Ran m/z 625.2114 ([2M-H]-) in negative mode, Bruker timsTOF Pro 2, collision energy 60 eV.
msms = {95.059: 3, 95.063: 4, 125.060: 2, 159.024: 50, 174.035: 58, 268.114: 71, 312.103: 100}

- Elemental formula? C13H19N3O4S
- What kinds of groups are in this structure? carboxylic acid; sulfonamide; piperidine; pyrazole
- Canonical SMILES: Cc1cnn(C)c1S(=O)(=O)N1CCC2(CC1)CC2C(=O)O
